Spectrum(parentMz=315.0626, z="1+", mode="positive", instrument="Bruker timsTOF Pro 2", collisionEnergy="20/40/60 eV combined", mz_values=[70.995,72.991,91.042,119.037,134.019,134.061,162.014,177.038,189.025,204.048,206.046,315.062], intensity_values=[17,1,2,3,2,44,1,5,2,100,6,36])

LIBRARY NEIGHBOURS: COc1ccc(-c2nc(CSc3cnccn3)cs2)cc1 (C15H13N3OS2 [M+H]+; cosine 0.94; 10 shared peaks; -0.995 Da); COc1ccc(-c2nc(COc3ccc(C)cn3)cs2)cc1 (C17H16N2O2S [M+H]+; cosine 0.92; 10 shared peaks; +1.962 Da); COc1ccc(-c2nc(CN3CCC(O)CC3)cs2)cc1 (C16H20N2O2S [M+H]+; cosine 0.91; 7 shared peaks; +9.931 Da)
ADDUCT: [M+H]+
CANDIDATE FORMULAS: C16H14N2OS2 (+1.8 ppm), C17H15O2PS (+7.3 ppm), C12H12ClFN4O3 (-9.1 ppm); 83 CHNOPSFCl formulas within 10 ppm
FORMULA: C16H14N2OS2
SMILES: S(Cc1csc(-c2ccc(OC)cc2)n1)c1ccccn1
